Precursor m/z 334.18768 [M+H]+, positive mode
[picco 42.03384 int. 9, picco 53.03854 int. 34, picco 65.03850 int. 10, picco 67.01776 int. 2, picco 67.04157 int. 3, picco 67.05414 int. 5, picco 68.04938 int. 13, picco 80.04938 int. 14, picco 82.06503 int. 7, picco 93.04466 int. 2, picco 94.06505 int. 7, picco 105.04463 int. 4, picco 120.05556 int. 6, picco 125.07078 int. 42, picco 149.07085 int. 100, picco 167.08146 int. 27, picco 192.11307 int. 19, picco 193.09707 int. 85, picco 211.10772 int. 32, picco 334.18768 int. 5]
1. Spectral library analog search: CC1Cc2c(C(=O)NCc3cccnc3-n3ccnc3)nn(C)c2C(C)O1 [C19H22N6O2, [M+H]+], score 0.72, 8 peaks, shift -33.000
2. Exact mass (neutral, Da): 333.1801
3. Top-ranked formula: C16H23N5O3
4. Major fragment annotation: 193.09707 C10H13N2O2+, 167.08146 C8H11N2O2+, 149.07085 C8H9N2O+, 125.07078 C6H9N2O+, 53.03854 C4H5+
5. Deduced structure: CC1=NNC(=O)C1CCNC(=O)c1nn(C)c2c1CC(C)OC2C
6. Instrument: Orbitrap ID-X, MSn scans merged into one pseudo-MS2
7. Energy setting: stepped or merged NCE 20/30/40/60
